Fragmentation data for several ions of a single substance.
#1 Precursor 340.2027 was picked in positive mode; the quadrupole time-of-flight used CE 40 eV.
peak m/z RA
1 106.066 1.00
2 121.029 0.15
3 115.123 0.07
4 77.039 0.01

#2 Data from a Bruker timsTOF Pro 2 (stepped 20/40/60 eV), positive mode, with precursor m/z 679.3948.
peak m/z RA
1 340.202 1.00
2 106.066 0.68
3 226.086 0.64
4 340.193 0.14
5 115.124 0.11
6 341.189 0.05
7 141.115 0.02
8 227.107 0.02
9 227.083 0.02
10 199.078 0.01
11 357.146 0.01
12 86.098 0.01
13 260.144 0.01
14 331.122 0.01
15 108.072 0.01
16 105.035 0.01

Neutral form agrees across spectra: 339.1954 from 340.2027 as [M+H]+, 339.1938 from 679.3948 as [2M+H]+.
{"formula": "C20H25N3O2", "fragments": "from the [2M+H]+ precursor, 340.202 C20H26N3O2+, 226.086 C14H12NO2+, 115.124 C6H15N2+, 106.066 C7H8N+", "smiles": "O=C(Nc1ccc(CN2CCN(CC)CC2)cc1)c1ccccc1O"}
